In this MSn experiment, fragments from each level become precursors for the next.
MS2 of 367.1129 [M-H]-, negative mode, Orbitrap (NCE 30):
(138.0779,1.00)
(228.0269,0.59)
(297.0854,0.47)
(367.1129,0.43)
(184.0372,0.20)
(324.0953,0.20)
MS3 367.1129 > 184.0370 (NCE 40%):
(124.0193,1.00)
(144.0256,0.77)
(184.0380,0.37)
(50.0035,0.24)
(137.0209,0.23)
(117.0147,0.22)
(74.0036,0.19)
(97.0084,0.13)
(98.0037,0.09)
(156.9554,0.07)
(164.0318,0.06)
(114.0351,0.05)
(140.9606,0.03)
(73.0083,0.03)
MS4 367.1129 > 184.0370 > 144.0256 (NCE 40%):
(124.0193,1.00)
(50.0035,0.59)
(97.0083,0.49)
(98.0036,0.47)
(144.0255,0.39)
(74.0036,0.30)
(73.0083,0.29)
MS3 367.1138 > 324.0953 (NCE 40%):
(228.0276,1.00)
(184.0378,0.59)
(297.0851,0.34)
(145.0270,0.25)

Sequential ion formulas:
C15H14F3N6O2- -(C6H9N5O2)-> C9H5F3N- -(F2H2)-> C9H3FN-
1. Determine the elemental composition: C15H15F3N6O2
2. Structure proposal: O=C(NCC(=O)N1CCCC1c1nn[nH]n1)c1ccc(C(F)(F)F)cc1
